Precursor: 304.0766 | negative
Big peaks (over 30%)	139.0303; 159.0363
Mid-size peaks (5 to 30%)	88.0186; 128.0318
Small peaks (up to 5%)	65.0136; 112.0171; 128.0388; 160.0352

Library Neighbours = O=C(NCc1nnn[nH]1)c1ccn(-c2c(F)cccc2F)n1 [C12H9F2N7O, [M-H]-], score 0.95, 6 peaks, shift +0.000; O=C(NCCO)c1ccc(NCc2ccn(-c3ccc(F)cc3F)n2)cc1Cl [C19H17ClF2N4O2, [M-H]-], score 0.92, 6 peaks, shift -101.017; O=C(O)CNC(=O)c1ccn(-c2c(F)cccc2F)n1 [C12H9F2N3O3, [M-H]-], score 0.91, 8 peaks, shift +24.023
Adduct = [M-H]-
Candidate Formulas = C12H9F2N7O (+0.7 ppm), C14H13ClFN5 (-1.6 ppm), C9H15F4N3O2S (+5.8 ppm), C9H21FNO5PS (-7.6 ppm); 53 CHNOPSFCl formulas within 10 ppm
Formula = C12H9F2N7O
Precursor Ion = C12H8F2N7O-
Fragments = 159.0363 C9H4FN2-; 139.0303 C9H3N2-; 65.0136 C3HN2-
Groups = amide; benzene ring; pyrazole; aryl fluoride
Smiles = c1(-n2ccc(C(=O)NCc3nnn[nH]3)n2)ccc(F)cc1F
Instrument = Bruker timsTOF Pro 2
Collision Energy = 60 eV
Ccs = 175.1
